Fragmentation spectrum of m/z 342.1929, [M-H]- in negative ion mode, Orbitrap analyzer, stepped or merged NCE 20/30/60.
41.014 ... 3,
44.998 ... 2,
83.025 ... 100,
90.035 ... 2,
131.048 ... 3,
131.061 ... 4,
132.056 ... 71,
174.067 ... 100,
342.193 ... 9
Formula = C18H25N5O2
Precursor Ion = C18H24N5O2-
Smiles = Cc1nc(-c2cccc(NC(=O)NCCC3CCN(C)CC3)c2)no1
